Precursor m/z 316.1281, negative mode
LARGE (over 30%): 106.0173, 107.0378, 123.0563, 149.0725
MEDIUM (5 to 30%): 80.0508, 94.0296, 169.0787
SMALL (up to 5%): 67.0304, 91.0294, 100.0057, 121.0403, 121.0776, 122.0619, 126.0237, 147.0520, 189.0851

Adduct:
[M-H]-
Which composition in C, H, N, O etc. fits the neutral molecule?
C14H18F3N3O2
Main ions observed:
149.0725 C8H9N2O-; 123.0563 C6H7N2O-; 107.0378 C6H5NO-
Translate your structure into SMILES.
n1cccc(O)c1CNC(=O)C1CCCN(CC(F)(F)F)C1
Which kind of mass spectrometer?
Bruker timsTOF Pro 2
Energy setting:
60 eV
CCS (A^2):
170.9
